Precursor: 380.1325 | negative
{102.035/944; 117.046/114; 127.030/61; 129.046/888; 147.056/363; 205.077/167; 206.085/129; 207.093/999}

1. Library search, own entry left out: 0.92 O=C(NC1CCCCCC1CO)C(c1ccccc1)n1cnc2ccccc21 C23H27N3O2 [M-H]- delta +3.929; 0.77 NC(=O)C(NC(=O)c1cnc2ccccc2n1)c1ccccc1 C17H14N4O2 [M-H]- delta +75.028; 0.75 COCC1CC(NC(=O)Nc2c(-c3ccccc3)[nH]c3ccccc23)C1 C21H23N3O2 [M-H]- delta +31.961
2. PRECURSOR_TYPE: [M-H]-
3. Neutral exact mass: 381.1401
4. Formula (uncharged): C20H17F2N5O
5. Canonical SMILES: Cn1ncc(NC(=O)C(c2ccccc2)n2cnc3ccccc32)c1C(F)F
6. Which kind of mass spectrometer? Orbitrap ID-X
7. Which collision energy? 60% (normalized)
